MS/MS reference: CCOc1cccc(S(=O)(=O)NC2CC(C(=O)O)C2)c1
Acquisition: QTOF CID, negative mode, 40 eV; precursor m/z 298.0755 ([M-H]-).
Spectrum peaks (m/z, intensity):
[{200.039, 100};{185.028, 98};{121.066, 82};{170.999, 72};{92.027, 21};{107.038, 19};{137.060, 10};{109.030, 9}]
